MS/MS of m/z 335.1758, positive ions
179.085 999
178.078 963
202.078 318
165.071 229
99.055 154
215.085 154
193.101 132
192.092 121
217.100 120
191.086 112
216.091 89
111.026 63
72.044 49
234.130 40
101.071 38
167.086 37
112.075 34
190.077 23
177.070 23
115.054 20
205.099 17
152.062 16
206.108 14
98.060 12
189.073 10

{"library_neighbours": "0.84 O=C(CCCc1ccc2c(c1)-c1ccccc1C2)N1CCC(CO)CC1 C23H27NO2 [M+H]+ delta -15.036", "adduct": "[M+H]+", "candidate_formulas": "C21H22N2O2 (+1.2 ppm), C15H27ClN2O4 (+7.7 ppm), C18H26N2O2S (-8.9 ppm); 40 CHNOPSFCl formulas within 10 ppm", "formula": "C21H22N2O2", "smiles": "O=C1CN(C(=O)CCCc2ccc3c(c2)-c2ccccc2C3)CCN1", "instrument": "Bruker timsTOF Pro 2", "collision_energy": "60 eV", "ccs": "181.3"}
